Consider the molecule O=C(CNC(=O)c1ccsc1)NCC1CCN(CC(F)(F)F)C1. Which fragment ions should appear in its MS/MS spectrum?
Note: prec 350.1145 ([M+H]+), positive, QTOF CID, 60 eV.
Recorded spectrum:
82.995=0.115 = C4H3S+
110.021=0.037 = C3H3F3N+
110.990=1.000 = C5H3OS+
112.987=0.062
138.053=0.033 = C5H7F3N+
166.084=0.079 = C7H11F3N+
CCS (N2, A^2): 167.9
